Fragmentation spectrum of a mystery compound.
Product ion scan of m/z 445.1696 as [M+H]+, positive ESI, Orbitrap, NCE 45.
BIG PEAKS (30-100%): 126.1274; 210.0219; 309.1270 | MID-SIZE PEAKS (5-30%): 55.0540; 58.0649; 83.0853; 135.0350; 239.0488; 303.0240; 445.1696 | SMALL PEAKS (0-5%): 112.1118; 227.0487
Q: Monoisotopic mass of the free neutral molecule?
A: 444.1631
Q: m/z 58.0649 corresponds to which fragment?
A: C3H8N+
Q: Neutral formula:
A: C22H25FN4O3S
Q: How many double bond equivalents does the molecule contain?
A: 12
Q: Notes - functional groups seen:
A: tertiary amine, sulfonamide, benzene ring, piperidine, aryl fluoride
Q: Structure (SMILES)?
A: CC1CCCCN1CCNS(=O)(=O)c1ccccc1-c1nc(-c2ccc(F)cc2)no1
Q: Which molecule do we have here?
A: 2-[3-(4-FLUOROPHENYL)-1,2,4-OXADIAZOL-5-YL]-N-[2-(2-METHYLPIPERIDIN-1-YL)ETHYL]BENZENE-1-SULFONAMIDE
